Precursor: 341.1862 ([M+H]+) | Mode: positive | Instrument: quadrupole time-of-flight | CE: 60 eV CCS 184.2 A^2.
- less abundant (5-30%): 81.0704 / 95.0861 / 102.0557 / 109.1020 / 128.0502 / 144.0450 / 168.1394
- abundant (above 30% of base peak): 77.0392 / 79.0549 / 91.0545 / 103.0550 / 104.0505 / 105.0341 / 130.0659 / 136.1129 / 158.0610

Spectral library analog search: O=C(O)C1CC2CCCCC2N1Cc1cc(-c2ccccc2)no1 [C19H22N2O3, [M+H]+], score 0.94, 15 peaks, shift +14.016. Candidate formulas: C20H24N2O3 (+0.7 ppm), C18H21FN6 (-6.6 ppm), C13H29N2O6P (+7.6 ppm), C16H30ClFO4 (-8.1 ppm); 43 CHNOPSFCl formulas within 10 ppm. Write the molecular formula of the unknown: C20H24N2O3. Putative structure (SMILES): COC(=O)C1CC2CCCCC2N1Cc1cc(-c2ccccc2)no1.
